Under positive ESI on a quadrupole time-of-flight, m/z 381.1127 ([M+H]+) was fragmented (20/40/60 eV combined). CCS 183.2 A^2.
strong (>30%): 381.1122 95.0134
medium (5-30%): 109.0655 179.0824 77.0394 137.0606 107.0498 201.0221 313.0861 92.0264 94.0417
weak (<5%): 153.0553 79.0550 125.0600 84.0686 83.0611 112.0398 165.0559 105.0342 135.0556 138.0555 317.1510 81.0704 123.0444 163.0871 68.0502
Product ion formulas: 313.0861 C13H17N2O5S+; 201.0221 C8H9O4S+; 179.0824 C9H11N2O2+; 137.0606 C8H9O2+; 109.0655 C7H9O+; 107.0498 C7H7O+; 95.0134 C5H3O2+; 77.0394 C6H5+. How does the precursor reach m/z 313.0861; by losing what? C4H4O. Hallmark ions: 77.0394 = phenyl. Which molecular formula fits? C17H20N2O6S. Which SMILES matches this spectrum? COc1ccc(OC)c(S(=O)(=O)N2CCN(C(=O)c3ccco3)CC2)c1.
